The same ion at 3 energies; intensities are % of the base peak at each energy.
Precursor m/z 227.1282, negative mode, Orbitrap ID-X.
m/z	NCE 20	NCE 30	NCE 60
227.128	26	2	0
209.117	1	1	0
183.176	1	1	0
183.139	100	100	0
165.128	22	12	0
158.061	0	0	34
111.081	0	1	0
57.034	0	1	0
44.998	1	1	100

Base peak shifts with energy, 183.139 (C11H19O2-) first, then 44.998 (CHO2-) at the top of the ramp.
ADDUCT	[M-H]-
FORMULA	C12H20O4
CLASS	Fatty acids and conjugates
SMILES	C(CCCCCCCC=CC(=O)O)C(=O)O
NAME	Traumatic acid
REPORTED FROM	Meehania urticifolia
